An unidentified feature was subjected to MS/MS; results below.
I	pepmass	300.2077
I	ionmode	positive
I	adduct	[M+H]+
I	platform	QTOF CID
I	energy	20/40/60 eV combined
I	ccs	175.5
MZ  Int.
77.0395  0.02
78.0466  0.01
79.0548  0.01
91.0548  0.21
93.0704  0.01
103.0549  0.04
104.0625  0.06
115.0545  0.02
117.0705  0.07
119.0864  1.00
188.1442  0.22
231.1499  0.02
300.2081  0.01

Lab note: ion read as [M+H]+, so M = 300.2077 - 1.0073 = 299.2004 Da.
Elemental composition C18H25N3O (+2.2 ppm, RDBE 8), picked from 11 formulas within 10 ppm.
Fragment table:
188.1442 C13H18N+, loss of C5H8N2O
119.0864 C9H11+, loss of C9H15N3O
117.0705 C9H9+, loss of C9H17N3O
104.0625 C8H8+, loss of C10H18N3O
103.0549 C8H7+, loss of C10H19N3O
91.0548 C7H7+, loss of C11H19N3O; benzyl/tropylium
Fragment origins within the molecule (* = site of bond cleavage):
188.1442 *CN(Cc1ccc(CC)cc1)C1CC1
119.0864 *Cc1ccc(CC)cc1
117.0705 *Cc1ccc(CC)cc1
104.0625 *c1ccc(CC)cc1
The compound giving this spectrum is N-[(4-ethylphenyl)methyl]-N-{[5-(propan-2-yl)-1,3,4-oxadiazol-2-yl]methyl}cyclopropanamine, C18H25N3O, SMILES CCc1ccc(CN(Cc2nnc(C(C)C)o2)C2CC2)cc1.
